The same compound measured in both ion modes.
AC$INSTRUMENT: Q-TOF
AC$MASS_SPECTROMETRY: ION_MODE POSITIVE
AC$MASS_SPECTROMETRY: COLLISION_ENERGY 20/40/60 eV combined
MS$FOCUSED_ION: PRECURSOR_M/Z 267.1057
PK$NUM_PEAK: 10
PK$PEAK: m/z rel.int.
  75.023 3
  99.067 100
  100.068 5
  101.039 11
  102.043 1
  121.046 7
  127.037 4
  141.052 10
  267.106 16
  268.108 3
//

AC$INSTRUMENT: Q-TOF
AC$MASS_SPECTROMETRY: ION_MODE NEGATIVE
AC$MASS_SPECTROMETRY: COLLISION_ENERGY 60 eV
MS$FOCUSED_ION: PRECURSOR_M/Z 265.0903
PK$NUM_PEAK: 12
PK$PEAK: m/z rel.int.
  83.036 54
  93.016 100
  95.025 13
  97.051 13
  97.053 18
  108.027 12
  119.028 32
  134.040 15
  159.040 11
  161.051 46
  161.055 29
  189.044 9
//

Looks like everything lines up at 266.0984 from 267.1057 as [M+H]+; 266.0976 from 265.0903 as [M-H]- neutral.
1. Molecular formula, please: C12H12F2N4O
2. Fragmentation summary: from the [M-H]- precursor, 134.040 C8H5FN-, 97.051 C3H5N4-, 83.036 C2H3N4-
3. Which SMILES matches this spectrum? c1cc(F)cc(CCC(=O)Nc2nncn2C)c1F
4. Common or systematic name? 3-(2,5-difluorophenyl)-N-(4-methyl-4H-1,2,4-triazol-3-yl)propanamide
